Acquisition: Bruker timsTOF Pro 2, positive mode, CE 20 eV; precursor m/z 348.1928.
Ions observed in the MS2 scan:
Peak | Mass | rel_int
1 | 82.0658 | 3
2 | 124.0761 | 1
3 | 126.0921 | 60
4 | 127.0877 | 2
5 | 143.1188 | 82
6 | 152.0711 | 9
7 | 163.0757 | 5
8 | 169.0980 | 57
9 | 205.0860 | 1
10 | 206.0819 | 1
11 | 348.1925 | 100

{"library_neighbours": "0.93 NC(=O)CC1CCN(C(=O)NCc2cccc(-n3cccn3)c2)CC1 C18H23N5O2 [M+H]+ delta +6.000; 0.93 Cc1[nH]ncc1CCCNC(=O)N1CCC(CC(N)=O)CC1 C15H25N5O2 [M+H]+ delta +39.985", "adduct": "[M+H]+", "neutral_mass": "347.1845", "formula": "C18H25N3O4", "fragments": "169.0980 C8H13N2O2+; 163.0757 C10H11O2+; 152.0711 C8H10NO2+; 143.1188 C7H15N2O+; 126.0921 C7H12NO+", "smiles": "NC(=O)CC1CCN(C(=O)NCCc2ccc3c(c2)OCCO3)CC1"}
